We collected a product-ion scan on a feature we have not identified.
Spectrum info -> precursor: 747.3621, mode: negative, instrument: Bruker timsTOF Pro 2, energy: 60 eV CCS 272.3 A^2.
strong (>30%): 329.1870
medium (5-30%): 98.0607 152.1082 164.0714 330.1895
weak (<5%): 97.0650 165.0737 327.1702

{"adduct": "[2M-H]-", "neutral_mass": "374.1842", "precursor_ion": "C40H51N4O10-", "formula": "C20H26N2O5", "smiles": "CCOc1ccc(C(=O)N2CCC(NC(=O)C3(C(=O)O)CCC3)CC2)cc1"}
